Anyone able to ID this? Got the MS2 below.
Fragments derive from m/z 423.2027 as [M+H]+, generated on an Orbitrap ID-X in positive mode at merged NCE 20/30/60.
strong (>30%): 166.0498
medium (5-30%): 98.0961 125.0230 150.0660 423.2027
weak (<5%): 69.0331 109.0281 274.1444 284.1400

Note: [M+H]+ assumed; M = 423.2027 - 1.0073 = 422.1954 Da.
Got 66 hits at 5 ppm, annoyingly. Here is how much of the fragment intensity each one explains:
C23H26N4O4 0.0 ppm, 100%
C13H24F2N10O4 +1.0 ppm, 100%
C15H30N6O6S +1.6 ppm, 100%
C18H27ClN8O2 +2.1 ppm, 100%
C17H27N8O3P +2.5 ppm, 100%
Parsimony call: C23H26N4O4 (0.0 ppm, RDBE 13) beats C13H24F2N10O4, which covers the fragments equally but needs more heteroatom kinds.
Breaking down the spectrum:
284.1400 C16H18N3O2+, loss of C7H9NO2
166.0498 C8H8NO3+, loss of C15H19N3O
98.0961 C6H12N+, loss of C17H15N3O4
We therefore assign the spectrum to Cn1cc(C(=O)N2CCC(Cn3c(C)nc4ccccc4c3=O)CC2)c(OC)cc1=O, a compound of formula C23H26N4O4.
